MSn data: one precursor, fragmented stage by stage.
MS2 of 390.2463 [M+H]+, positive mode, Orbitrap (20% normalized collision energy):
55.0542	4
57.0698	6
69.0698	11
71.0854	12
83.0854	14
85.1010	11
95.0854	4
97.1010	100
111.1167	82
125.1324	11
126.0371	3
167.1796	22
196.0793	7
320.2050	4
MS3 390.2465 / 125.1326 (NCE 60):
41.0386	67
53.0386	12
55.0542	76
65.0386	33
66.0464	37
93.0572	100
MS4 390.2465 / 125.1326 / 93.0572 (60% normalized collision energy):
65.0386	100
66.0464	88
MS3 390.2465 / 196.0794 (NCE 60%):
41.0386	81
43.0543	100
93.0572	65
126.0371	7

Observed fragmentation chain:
C23H36NO2S+, minus C14H19NO2S gives C9H17+
C23H36NO2S+, minus C13H22O gives C10H14NOS+
- What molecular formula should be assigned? C23H35NO2S
- Chemical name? Dalcetrapib
- Candidate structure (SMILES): CCC(CC)CC1(C(=O)Nc2ccccc2SC(=O)C(C)C)CCCCC1
